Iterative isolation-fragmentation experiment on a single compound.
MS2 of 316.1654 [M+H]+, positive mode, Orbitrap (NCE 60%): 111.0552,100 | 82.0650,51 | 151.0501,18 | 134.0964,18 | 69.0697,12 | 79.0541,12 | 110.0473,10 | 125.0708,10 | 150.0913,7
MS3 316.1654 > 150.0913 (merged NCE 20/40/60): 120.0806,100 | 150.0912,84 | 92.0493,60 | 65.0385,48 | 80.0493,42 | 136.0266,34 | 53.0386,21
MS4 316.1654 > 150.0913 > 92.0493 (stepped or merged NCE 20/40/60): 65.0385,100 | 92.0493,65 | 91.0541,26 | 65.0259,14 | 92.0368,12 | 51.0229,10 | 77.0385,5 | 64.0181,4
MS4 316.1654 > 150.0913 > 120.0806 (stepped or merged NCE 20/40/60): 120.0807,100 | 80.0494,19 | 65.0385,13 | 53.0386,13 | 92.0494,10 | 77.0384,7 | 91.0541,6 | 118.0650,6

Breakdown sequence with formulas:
C17H22N3O3+ -(C8H10N2O2)-> C9H12NO+ -(C3H6O)-> C6H6N+
C17H22N3O3+ -(C8H10N2O2)-> C9H12NO+ -(CH2O)-> C8H10N+
What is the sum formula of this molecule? C17H21N3O3
Structure, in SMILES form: COc1ncccc1NC(=O)CC1(n2cccc2)CCOCC1
Which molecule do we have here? EiM08-38832
